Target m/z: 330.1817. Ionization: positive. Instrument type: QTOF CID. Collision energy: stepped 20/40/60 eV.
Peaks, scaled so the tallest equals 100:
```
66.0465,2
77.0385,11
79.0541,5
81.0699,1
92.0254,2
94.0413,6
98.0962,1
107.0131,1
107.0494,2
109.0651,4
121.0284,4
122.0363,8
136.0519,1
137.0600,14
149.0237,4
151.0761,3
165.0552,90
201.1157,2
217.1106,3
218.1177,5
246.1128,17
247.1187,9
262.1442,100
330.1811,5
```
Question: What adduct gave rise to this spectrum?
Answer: [M+H]+
Question: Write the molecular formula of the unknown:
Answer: C18H23N3O3
Question: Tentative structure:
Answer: COc1ccc(C(=O)N2CCCCC2Cn2cccn2)cc1OC
